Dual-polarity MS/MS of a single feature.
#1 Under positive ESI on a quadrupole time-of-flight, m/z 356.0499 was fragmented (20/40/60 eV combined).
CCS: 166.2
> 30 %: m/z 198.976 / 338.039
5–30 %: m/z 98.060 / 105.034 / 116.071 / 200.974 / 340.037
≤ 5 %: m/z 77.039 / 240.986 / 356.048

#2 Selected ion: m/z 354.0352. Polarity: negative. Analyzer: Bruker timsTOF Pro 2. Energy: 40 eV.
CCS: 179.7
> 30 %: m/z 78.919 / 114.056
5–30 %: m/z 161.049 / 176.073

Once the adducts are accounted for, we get 355.0426 from 356.0499 as [M+H]+, 355.0425 from 354.0352 as [M-H]-.
Q: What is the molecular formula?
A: C15H18BrNO4
Q: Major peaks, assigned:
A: from the [M+H]+ precursor, 338.039 C15H17BrNO3+; 198.976 C8H8BrO+; 116.071 C5H10NO2+; 105.034 C7H5O+; 98.060 C5H8NO+
Q: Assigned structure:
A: COc1ccc(CCC(=O)NCC2(C(=O)O)CC2)cc1Br
Q: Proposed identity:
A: 1-{[3-(3-bromo-4-methoxyphenyl)propanamido]methyl}cyclopropane-1-carboxylic acid
